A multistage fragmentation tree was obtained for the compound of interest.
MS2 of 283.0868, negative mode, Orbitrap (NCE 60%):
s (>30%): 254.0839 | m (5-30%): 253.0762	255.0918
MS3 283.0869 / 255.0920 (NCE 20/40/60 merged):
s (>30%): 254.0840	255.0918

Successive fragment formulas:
C19H11N2O-, minus CO gives C18H11N2-
Adduct:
[M-H]-
Molecular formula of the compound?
C19H12N2O
Translate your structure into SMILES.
O=Cc1c2[nH]c3ccccc3c2cc2[nH]c3ccccc3c12
Name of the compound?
FICZ
